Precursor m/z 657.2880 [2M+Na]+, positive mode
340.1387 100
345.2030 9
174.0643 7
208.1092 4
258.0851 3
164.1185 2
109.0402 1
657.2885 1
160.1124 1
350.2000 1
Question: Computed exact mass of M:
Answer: 317.1488
Question: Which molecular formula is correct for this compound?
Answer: C15H19N5O3
Question: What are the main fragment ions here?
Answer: 340.1387 C15H19N5NaO3+, 258.0851 C11H13N3NaO3+, 174.0643 C7H9N3NaO+
Question: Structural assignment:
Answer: CC1OCCN(C(=O)c2cn(C)cn2)C1c1nc(C2CC2)no1
Question: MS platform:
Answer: Bruker timsTOF Pro 2
Question: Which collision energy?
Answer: 20/40/60 eV combined
Question: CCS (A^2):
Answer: 254.3
